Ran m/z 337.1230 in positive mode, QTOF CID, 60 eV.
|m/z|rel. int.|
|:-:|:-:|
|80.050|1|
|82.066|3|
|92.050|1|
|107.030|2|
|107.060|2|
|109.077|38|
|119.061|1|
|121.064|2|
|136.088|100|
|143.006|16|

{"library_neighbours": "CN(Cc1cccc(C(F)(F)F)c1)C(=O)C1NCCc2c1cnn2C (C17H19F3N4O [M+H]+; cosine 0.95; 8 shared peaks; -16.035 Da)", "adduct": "[M+H]+", "neutral_mass": "336.1153", "candidate_formulas": "C16H18ClFN4O (+1.2 ppm), C11H23F3N2O2S2 (+1.2 ppm), C15H25ClO4S (-1.4 ppm), C11H18F2N6O2S (-6.8 ppm), C17H21FN2S2 (+8.0 ppm); 76 CHNOPSFCl formulas within 10 ppm", "formula": "C16H18ClFN4O", "fragments": "143.006 C7H5ClF+", "smiles": "CN(Cc1ccc(F)cc1Cl)C(=O)C1NCCc2c1cnn2C", "name": "N-[(2-chloro-4-fluorophenyl)methyl]-N,1-dimethyl-1H,4H,5H,6H,7H-pyrazolo[4,3-c]pyridine-4-carboxamide"}
